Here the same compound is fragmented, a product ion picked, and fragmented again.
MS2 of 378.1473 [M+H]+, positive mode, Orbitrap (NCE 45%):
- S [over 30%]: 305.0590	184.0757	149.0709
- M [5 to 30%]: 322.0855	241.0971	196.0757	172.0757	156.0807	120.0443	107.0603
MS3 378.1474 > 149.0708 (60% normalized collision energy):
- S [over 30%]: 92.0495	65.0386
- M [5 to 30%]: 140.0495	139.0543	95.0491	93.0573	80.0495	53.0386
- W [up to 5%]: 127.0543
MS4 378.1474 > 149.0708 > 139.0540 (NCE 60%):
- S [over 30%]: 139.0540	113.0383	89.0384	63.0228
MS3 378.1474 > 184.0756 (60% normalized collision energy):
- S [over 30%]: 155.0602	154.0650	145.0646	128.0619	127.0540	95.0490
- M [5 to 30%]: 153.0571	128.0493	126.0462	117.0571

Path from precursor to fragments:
C18H24N3O4S+ -(C10H15NO3S)-> C8H9N2O+
1. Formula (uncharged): C18H23N3O4S
2. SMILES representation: CCC(C)NS(=O)(=O)c1ccc(OCC(=O)NCc2ccncc2)cc1
